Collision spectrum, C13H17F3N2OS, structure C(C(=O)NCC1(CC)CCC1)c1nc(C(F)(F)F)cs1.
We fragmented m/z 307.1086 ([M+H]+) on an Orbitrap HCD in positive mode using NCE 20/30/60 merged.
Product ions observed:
[55.054, 100] = C4H7+ | [211.015, 95] = C6H6F3N2OS+
[193.989, 65] = C6H3F3NOS+ | [97.101, 44] = C7H13+
[307.109, 38] = C13H18F3N2OS+ | [184.004, 34]
[69.070, 13] = C5H9+ | [191.993, 11]
[173.982, 10] = C6H2F2NOS+ | [53.038, 3] = C4H5+
